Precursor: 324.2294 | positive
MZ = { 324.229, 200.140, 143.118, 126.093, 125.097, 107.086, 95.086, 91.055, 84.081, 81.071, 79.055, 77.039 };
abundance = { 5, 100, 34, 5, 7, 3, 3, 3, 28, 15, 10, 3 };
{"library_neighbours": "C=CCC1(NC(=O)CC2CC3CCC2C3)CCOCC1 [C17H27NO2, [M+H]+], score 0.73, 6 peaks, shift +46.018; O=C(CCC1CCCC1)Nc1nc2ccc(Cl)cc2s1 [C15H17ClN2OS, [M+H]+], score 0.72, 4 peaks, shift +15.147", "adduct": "[M+H]+", "formula": "C17H29N3O3", "fragments": "200.140 C9H18N3O2+, 143.118 C7H15N2O+, 126.093 C7H12NO+, 125.097 C8H13O+, 91.055 C7H7+, 84.081 C5H10N+, 81.071 C6H9+, 79.055 C6H7+", "diagnostic_ions": "84.081 = tetrahydropyridinium (piperidine type)", "rdbe": "5", "smiles": "CC(=O)NC1CCCN(C(=O)CNC2(C3CC3)CCOCC2)C1", "instrument": "Bruker timsTOF Pro 2", "collision_energy": "stepped 20/40/60 eV", "ccs": "177.6"}
